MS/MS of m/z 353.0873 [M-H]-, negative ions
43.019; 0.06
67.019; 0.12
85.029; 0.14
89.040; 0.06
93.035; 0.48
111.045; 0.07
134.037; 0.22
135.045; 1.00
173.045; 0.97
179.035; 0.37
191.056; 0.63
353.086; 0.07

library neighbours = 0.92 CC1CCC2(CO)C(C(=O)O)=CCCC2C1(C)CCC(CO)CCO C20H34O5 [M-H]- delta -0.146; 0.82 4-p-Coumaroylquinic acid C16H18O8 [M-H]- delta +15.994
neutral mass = 354.0951
candidate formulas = C16H18O9 (-1.4 ppm), C9H21ClF2N4O4S (+1.6 ppm), C8H21F2N4O5PS (+2.1 ppm); 56 CHNOPSFCl formulas within 5 ppm
formula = C16H18O9
precursor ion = C16H17O9-
smiles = O=C(C=Cc1ccc(O)c(O)c1)OC1C(O)CC(O)(C(=O)O)CC1O
name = Cryptochlorogenic acid
reported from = Prunus domestica, Morus alba and others
instrument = Orbitrap ID-X, MSn scans merged into one pseudo-MS2
collision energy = NCE 20/30/40/60 merged
